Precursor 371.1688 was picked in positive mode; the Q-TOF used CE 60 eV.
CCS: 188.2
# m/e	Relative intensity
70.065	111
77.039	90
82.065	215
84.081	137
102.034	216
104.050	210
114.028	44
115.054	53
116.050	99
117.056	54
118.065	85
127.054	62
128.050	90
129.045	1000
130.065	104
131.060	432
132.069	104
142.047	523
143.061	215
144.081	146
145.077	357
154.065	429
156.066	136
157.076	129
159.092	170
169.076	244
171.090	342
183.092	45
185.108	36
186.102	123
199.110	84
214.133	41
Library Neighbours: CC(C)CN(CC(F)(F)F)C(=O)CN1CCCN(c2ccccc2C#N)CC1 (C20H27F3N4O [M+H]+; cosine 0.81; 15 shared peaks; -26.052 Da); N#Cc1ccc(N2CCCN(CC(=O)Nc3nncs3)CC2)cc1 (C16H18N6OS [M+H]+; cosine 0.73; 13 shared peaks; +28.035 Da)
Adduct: [M+H]+
Formula: C20H20F2N4O
Fragments: 142.047 C7H6F2N+, 131.060 C8H7N2+, 129.045 C8H5N2+
Groups: amide; tertiary amine; aniline nitrogen; nitrile; benzene ring; aryl fluoride
Smiles: C(C(=O)Nc1ccc(F)c(F)c1)N1CCCN(c2ccccc2C#N)CC1
Name: 2-[4-(2-cyanophenyl)-1,4-diazepan-1-yl]-N-(3,4-difluorophenyl)acetamide
